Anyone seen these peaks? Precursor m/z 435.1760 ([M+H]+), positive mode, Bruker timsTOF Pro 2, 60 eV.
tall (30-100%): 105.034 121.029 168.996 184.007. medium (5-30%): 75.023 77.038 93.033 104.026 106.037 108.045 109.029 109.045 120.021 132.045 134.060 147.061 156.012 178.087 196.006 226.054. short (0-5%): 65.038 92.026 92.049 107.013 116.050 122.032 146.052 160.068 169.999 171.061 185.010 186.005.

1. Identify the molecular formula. C22H27FN2O4S
2. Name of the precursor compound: 3-{4-[(2-fluorophenyl)methyl]-4-hydroxypiperidine-1-carbonyl}-N-(propan-2-yl)benzene-1-sulfonamide
3. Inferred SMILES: c1ccc(CC2(O)CCN(C(=O)c3cccc(S(=O)(=O)NC(C)C)c3)CC2)c(F)c1
